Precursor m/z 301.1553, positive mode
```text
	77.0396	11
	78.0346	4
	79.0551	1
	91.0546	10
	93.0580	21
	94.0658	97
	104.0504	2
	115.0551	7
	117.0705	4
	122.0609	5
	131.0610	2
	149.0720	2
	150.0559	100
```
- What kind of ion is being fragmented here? [M+H]+
- Enter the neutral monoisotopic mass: 300.1474
- Formula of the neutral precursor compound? C17H20N2O3
- Major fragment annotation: 150.0559 C8H8NO2+, 122.0609 C7H8NO+, 115.0551 C9H7+, 94.0658 C6H8N+, 93.0580 C6H7N+, 91.0546 C7H7+, 78.0346 C5H4N+, 77.0396 C6H5+
- If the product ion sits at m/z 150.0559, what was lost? C9H13NO
- Translate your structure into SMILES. Cc1cc(C)c(C(=O)NCC(O)Cc2ccccc2)c(=O)[nH]1
- Instrument: Bruker timsTOF Pro 2
- CE: 60 eV
- CCS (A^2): 171.5
